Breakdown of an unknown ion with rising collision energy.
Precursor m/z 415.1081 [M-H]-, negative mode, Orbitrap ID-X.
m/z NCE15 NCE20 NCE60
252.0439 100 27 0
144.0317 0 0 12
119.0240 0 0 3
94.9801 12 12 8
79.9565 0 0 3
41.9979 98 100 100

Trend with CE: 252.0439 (C10H10N3O3S-) dominant early, 41.9979 (CNO-) dominant late.
Can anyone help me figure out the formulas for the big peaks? 252.0439 C10H10N3O3S-; 41.9979 CNO-. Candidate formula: C19H20N4O5S. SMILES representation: COc1ccccc1CNC(=O)c1nnc(-c2ccc(S(=O)(=O)N(C)C)cc2)o1. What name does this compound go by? 5-[4-(DIMETHYLSULFAMOYL)PHENYL]-N-[(2-METHOXYPHENYL)METHYL]-1,3,4-OXADIAZOLE-2-CARBOXAMIDE.
